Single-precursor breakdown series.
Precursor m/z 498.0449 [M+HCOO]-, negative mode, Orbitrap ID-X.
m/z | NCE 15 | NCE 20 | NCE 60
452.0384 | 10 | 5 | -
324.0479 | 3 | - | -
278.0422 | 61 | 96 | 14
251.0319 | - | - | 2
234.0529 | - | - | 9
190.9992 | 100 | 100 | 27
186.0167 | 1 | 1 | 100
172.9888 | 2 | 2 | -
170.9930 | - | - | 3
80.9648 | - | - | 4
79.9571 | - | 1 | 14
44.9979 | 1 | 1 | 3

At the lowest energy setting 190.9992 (C4H6F3O3S-) is the base peak; at the highest, 186.0167 (C8H3F3NO-) is.
1. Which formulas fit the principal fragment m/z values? 190.9992 C4H6F3O3S-; 186.0167 C8H3F3NO-; 79.9571 O3S-
2. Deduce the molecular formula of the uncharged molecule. C18H13F6NO4S
3. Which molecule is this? BAY 59-3074
4. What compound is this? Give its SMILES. C(CCC(F)(F)F)S(=O)(=O)Oc1cccc(Oc2cccc(C(F)(F)F)c2C#N)c1
